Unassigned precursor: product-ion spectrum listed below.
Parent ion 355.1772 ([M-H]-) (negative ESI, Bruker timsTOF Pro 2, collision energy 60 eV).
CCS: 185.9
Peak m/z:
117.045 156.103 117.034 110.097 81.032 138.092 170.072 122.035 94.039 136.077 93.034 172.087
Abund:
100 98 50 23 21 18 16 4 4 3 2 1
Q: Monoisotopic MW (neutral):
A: 356.1848
Q: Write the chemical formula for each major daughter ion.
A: 170.072 C10H8N3-; 156.103 C8H14NO2-; 138.092 C8H12NO-; 122.035 C5H4N3O-; 110.097 C7H12N-
Q: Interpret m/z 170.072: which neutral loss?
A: C9H15NO3
Q: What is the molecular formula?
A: C19H24N4O3
Q: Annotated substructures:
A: carboxylic acid, amide, benzene ring, piperidine
Q: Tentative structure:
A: n1(-c2ccccc2)cnnc1CCC(=O)N1CCCCC1CCC(=O)O
